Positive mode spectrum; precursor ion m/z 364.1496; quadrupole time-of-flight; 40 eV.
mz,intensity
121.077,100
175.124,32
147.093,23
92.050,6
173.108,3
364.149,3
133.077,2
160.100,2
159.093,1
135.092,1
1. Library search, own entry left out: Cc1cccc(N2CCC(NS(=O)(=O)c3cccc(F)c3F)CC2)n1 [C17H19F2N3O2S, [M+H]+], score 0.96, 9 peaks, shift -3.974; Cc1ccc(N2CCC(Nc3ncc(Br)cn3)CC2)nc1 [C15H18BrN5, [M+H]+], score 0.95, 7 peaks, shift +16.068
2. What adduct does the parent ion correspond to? [M+H]+
3. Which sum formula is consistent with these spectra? C18H22FN3O2S
4. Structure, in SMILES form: Cc1ccc(F)c(S(=O)(=O)NC2CCN(c3cccc(C)n3)CC2)c1
